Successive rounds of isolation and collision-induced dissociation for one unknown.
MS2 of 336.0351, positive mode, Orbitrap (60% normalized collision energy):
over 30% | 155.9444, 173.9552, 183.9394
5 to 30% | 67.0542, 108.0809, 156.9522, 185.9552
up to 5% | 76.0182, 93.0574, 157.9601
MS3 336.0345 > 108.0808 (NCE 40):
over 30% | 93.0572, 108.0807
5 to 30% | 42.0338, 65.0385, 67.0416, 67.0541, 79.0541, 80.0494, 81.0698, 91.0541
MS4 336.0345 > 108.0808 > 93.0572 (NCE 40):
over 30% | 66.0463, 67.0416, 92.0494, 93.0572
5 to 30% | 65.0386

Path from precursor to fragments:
C14H15BrN3O2+ -(C7H5BrN2O2)-> C7H10N+ -(CH3)-> C6H7N+
Which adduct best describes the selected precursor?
[M+H]+
Determine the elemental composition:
C14H14BrN3O2
Top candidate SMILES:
Cc1cc(C2CCCN2C(=O)c2cncc(Br)c2)on1
Compound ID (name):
3-bromo-5-[2-(3-methyl-1,2-oxazol-5-yl)pyrrolidine-1-carbonyl]pyridine
